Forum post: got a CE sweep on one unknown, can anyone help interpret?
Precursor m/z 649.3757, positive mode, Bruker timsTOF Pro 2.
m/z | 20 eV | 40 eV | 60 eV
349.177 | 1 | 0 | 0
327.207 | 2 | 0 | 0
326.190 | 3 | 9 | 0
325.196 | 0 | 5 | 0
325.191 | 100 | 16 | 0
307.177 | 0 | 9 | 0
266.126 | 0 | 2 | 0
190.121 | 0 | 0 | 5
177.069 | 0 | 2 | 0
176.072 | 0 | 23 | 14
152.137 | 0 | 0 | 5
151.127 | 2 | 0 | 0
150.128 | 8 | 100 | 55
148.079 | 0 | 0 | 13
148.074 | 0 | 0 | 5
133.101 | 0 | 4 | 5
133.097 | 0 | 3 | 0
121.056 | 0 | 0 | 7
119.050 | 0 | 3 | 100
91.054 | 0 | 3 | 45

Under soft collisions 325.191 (C20H25N2O2+) leads; under hard collisions 119.050 (C8H7O+) leads.
How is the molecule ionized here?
[2M+H]+
Identify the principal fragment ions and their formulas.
325.191 C20H25N2O2+; 176.072 C10H10NO2+; 150.128 C10H16N+; 119.050 C8H7O+; 91.054 C7H7+
So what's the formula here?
C20H24N2O2
Elucidated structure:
Cc1cccc(C(=O)NCC(=O)NC(C)CCc2ccccc2)c1
